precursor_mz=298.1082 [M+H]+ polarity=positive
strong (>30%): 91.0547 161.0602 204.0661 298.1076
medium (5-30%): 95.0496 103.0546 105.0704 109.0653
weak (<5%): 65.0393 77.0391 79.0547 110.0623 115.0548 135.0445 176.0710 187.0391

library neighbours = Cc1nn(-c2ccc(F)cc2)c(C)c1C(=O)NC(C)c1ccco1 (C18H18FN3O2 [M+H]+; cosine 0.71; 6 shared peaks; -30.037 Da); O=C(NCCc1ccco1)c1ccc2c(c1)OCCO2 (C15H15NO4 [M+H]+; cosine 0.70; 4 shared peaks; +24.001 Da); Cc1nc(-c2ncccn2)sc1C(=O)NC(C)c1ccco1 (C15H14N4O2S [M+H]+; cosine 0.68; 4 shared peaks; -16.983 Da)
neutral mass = 297.1001
formula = C17H15NO4
diagnostic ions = 77.0391 = phenyl
smiles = Cc1ccc2oc(C(=O)NC(C)c3ccco3)cc(=O)c2c1
instrument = Bruker timsTOF Pro 2
collision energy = stepped 20/40/60 eV
ccs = 173.0
